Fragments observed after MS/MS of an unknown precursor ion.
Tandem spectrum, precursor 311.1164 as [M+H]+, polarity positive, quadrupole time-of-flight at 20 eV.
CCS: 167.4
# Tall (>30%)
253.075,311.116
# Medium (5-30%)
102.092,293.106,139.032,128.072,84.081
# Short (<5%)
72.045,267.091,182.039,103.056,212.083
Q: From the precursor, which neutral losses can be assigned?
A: H2O (water) to 293.106
Q: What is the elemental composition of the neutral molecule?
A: C15H19ClN2O3
Q: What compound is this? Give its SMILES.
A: CC1CN(C(=O)C(=O)NCCc2ccccc2Cl)CCO1
